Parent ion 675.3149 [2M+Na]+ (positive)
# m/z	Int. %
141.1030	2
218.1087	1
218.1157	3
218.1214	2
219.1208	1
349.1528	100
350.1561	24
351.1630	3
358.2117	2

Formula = C19H22N2O3
Groups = amide; secondary amine; benzene ring; morpholine
Smiles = C(NC(=O)CC1CNCCO1)c1ccccc1Oc1ccccc1
Instrument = Bruker timsTOF Pro 2
Collision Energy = 40 eV
Ccs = 261.8
